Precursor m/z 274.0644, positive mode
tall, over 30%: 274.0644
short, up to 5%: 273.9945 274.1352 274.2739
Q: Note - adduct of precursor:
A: [M+H]+
Q: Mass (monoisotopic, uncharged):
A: 273.0572
Q: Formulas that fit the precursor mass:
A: C13H11N3O2S (-0.3 ppm), C12H13ClFNO3 (+1.2 ppm), C11H5F2N7 (-1.2 ppm), C10H15ClF3NS (+2.0 ppm), C8H14F2NO5P (-2.4 ppm); 18 CHNOPSFCl formulas within 5 ppm
Q: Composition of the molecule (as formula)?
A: C13H11N3O2S
Q: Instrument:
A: Orbitrap ID-X
Q: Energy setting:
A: 20% (normalized)
